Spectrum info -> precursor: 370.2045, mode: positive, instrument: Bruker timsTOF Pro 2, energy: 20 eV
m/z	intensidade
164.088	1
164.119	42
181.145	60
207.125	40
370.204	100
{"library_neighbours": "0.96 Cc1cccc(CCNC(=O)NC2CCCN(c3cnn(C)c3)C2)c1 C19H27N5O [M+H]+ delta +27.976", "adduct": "[M+H]+", "candidate_formulas": "C19H31NO4S (-0.4 ppm), C12H26ClF2N9 (+1.2 ppm), C20H24FN5O (+2.0 ppm), C19H28FNO5 (+5.6 ppm), C19H32ClN3S (-9.0 ppm); 42 CHNOPSFCl formulas within 10 ppm", "formula": "C20H24FN5O", "smiles": "Cn1cc(N2CCCC(NC(=O)NC3C4Cc5cc(F)ccc5C43)C2)cn1"}
